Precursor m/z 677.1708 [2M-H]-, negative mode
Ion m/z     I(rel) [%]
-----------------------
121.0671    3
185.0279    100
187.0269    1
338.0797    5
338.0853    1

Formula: C14H17N3O5S
Groups: carboxylic acid; methoxy; sulfonamide; benzene ring; pyrazole
Smiles: COc1ccc(C)cc1S(=O)(=O)NC(C(=O)O)c1ccnn1C
Name: 2-(2-methoxy-5-methylbenzenesulfonamido)-2-(1-methyl-1H-pyrazol-5-yl)acetic acid
Instrument: Bruker timsTOF Pro 2
Collision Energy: 40 eV
Ccs: 239.3
